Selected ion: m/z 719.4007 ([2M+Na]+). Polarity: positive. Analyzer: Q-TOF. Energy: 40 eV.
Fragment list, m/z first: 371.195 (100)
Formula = C19H28N2O4
Fragments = 371.195 C19H28N2NaO4+
Smiles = C(C)(C)(C)C(=O)NCCC(=O)NC(C)(C)c1ccc2c(c1)OCCO2
